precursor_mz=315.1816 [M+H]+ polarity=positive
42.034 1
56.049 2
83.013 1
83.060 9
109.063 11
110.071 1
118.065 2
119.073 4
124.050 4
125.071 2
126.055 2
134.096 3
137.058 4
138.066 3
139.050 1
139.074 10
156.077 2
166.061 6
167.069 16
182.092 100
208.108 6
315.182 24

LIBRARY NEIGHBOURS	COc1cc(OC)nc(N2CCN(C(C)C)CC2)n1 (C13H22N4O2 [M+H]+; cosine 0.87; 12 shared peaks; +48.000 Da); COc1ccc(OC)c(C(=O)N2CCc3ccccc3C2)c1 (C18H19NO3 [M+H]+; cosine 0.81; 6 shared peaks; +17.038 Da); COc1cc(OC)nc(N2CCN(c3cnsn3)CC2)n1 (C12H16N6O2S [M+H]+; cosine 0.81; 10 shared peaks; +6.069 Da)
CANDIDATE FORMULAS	C17H22N4O2 (+0.2 ppm), C8H24FN8O2P (-0.2 ppm), C14H26ClF3N2 (+2.1 ppm), C12H25F3N4S (-2.8 ppm), C16H26O6 (+4.4 ppm); 14 CHNOPSFCl formulas within 5 ppm
FORMULA	C17H22N4O2
FRAGMENTS	208.108 C10H14N3O2+; 182.092 C8H12N3O2+; 167.069 C7H9N3O2+; 166.061 C7H8N3O2+; 139.074 C6H9N3O+; 124.050 C5H6N3O+; 109.063 C5H7N3+; 83.060 C4H7N2+
SMILES	COc1cc(OC)nc(N2CCN(c3cccc(C)c3)CC2)n1
INSTRUMENT	Orbitrap ID-X, MSn scans merged into one pseudo-MS2
COLLISION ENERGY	stepped or merged NCE 20/30/40/60
